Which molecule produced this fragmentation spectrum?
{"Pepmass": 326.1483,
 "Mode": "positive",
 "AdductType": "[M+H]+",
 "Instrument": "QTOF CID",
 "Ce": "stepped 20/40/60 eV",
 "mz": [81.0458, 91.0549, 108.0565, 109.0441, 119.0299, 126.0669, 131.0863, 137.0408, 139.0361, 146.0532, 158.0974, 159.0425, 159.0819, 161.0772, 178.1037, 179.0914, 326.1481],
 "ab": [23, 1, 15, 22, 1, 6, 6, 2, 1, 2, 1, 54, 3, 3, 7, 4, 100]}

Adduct [M+H]+ -> M = 326.1483 - 1.0073 = 325.1410 Da
10 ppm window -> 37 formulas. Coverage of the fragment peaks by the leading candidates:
C11H16FN9O2 -0.2 ppm, 100%
C13H19F4N3O2 -1.0 ppm, 100%
C16H18F3N3O +2.5 ppm, 100%
C15H20FN3O4 -8.5 ppm, 100%
Fragment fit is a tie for C16H18F3N3O and C11H16FN9O2. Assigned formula C16H18F3N3O (+2.5 ppm, RDBE 8).
Top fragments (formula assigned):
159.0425 C8H6F3+, loss of C8H13N3O
126.0669 C5H8N3O+, loss of C11H11F3
109.0441 C7H6F+, loss of C9H13F2N3O
Fragment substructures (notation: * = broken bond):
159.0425 *Cc1ccccc1C(F)(F)F
126.0669 *NC(=O)Cc1ncc[nH]1
Identity: 2-(1H-imidazol-2-yl)-N-{1-[2-(trifluoromethyl)phenyl]butan-2-yl}acetamide, C16H18F3N3O, structure CCC(Cc1ccccc1C(F)(F)F)NC(=O)Cc1ncc[nH]1.
